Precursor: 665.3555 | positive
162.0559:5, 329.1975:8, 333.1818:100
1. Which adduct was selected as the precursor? [2M+H]+
2. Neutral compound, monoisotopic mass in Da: 332.1736
3. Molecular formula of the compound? C18H24N2O4
4. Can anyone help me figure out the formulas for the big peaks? 333.1818 C18H25N2O4+, 162.0559 C9H8NO2+
5. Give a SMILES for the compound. c1(C(=O)OCC(=O)N2CCCCC2CC)ccc(NC(C)=O)cc1
6. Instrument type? Bruker timsTOF Pro 2
7. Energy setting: 20 eV
8. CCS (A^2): 255.2
